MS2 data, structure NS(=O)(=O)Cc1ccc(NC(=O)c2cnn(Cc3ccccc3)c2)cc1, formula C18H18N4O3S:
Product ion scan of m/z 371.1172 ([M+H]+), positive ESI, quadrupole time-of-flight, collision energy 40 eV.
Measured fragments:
196.112 8
185.071 56 C11H9N2O+
106.065 6 C7H8N+
95.024 2 C4H3N2O+
91.055 100 C7H7+
CCS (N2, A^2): 184.0
